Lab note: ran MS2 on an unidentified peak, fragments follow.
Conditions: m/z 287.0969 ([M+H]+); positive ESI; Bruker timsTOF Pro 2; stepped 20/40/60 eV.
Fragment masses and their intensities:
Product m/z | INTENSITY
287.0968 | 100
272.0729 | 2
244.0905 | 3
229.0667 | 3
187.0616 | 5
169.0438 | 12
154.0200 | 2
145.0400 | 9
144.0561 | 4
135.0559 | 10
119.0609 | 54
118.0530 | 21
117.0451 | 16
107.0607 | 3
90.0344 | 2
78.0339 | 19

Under [M+H]+, neutral M equals 287.0969 - 1.0073 = 286.0896 Da.
Formula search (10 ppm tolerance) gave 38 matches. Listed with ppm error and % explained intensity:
C11H15FN4O2S -1.2 ppm, 92%
C14H14N4OS +2.8 ppm, 98%
C12H19N2O2PS -3.0 ppm, 90%
C11H12F2N4O3 +6.6 ppm, 88%
C11H18N4OS2 -9.0 ppm, 88%
Formula C14H14N4OS matches the most product ion signal (+2.8 ppm, 10 rings plus double bonds).
Assign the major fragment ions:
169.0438 C7H9N2OS+, loss of C7H6N2
145.0400 C8H5N2O+, loss of C6H10N2S
144.0561 C8H6N3+, loss of C6H9NOS
119.0609 C7H7N2+, loss of C7H8N2OS
118.0530 C7H6N2+, loss of C7H9N2OS
117.0451 C7H5N2+, loss of C7H10N2OS
Substructure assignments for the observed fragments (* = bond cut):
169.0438 *C(=O)Nc1nc(CC)c(C)s1
145.0400 *C(=O)c1ccc2nccn2c1
119.0609 *c1ccc2nccn2c1
118.0530 *c1ccc2nccn2c1
The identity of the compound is CCc1nc(NC(=O)c2ccc3nccn3c2)sc1C, formula C14H14N4OS.
